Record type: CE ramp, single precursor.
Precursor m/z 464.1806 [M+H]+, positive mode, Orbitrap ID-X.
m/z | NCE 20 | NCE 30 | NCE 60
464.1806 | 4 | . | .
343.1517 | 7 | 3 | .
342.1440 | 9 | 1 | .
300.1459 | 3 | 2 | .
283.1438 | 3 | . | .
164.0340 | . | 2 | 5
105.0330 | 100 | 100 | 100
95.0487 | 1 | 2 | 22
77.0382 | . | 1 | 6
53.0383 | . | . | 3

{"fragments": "105.0330 C7H5O+", "formula": "C25H25N3O6", "smiles": "CCOc1cc(NC(=O)c2ccc(C)c([N+](=O)[O-])c2)c(OCC)cc1NC(=O)c1ccccc1"}
